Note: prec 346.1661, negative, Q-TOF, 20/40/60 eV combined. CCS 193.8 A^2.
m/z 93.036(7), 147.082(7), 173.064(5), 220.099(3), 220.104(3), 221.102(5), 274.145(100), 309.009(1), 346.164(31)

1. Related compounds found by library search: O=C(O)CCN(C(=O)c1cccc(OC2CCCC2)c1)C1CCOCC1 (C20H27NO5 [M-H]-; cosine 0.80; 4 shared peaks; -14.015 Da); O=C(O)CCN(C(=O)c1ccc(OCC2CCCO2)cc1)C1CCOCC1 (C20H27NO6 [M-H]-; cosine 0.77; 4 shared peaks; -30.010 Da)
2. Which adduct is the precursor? [M-H]-
3. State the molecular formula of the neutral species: C19H25NO5
4. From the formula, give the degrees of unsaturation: 8
5. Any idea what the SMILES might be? O=C(O)CCN(C(=O)c1ccccc1OCC1CC1)C1CCOCC1
